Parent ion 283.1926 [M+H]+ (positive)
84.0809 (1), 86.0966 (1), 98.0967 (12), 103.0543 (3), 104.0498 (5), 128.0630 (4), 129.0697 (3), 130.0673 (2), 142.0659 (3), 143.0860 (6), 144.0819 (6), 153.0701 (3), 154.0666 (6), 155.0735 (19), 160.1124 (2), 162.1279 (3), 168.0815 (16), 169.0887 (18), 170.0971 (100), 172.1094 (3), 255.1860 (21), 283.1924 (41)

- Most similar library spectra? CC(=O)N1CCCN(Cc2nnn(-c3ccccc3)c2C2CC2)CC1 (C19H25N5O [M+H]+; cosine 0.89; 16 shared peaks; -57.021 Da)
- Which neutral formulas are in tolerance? C17H22N4 (+3.1 ppm), C16H27ClN2 (-3.4 ppm), C12H28FN2O2P (-6.8 ppm); 12 CHNOPSFCl formulas within 10 ppm
- Proposed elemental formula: C17H22N4
- Calculated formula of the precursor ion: C17H23N4+
- Major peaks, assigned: 98.0967 C6H12N+
- Write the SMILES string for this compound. CC1CCCN1Cc1nnn(-c2ccccc2)c1C1CC1
- Which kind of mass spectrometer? Bruker timsTOF Pro 2
- CE: 20 eV
- Collision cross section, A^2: 171.0
